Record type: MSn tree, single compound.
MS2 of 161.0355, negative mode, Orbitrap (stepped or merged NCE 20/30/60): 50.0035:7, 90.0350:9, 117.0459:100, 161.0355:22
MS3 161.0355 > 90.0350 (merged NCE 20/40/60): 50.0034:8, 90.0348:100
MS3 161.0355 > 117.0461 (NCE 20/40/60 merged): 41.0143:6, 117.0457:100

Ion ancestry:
C8H5N2O2- -(CO2)-> C7H5N2-
ADDUCT	[M-H]-
FORMULA	C8H6N2O2
SMILES	O=C(O)c1ccc2cn[nH]c2c1
NAME	1H-Indazole-6-carboxylic acid
